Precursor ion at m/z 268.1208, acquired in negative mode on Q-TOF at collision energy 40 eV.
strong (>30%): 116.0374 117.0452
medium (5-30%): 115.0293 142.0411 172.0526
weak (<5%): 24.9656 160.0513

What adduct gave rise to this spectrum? [M-H]-. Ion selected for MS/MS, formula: C14H14N5O-. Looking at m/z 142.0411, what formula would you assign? C8H4N3-. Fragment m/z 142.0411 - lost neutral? C6H10N2O. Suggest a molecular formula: C14H15N5O. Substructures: amide, benzene ring, imidazole, pyrazole. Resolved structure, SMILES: Cc1c(CNC(=O)c2ccc3[nH]cnc3c2)cnn1C. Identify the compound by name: N-[(1,5-dimethyl-1H-pyrazol-4-yl)methyl]-1H-1,3-benzodiazole-5-carboxamide.
